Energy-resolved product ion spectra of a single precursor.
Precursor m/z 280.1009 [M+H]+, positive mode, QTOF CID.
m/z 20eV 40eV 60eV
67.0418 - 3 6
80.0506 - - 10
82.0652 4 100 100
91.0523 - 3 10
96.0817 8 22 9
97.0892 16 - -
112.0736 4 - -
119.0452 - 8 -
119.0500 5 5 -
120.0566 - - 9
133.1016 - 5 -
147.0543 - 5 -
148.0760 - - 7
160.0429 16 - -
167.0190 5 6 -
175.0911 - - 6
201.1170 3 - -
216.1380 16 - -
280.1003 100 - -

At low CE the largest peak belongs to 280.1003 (C14H18NO3S+); by high CE, 82.0652 (C5H8N+) is largest.
1. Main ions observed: 160.0429 C6H10NO2S+, 97.0892 C6H11N+, 96.0817 C6H10N+, 82.0652 C5H8N+, 80.0506 C5H6N+
2. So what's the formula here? C14H17NO3S
3. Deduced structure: O=S(=O)(c1ccc2c(c1)CCO2)N(C)C(C)(C)C#C
